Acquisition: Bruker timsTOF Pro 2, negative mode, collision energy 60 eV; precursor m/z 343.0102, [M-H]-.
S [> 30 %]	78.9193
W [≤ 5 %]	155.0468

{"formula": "C13H14BrFN2O3", "diagnostic_ions": "78.9193 = bromide", "smiles": "c1c(F)cc(C(=O)NC2(C(N)=O)CCOC2)c(C)c1Br"}
